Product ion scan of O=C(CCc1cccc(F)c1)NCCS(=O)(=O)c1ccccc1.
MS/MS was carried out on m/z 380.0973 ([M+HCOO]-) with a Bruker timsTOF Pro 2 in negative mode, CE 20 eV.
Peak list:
<peaks>
<Peak mz="141.001" relInt="100"/>
<Peak mz="155.015" relInt="7"/>
<Peak mz="155.020" relInt="2"/>
<Peak mz="166.067" relInt="4"/>
<Peak mz="242.100" relInt="12"/>
<Peak mz="334.092" relInt="48"/>
</peaks>
CCS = 184.9
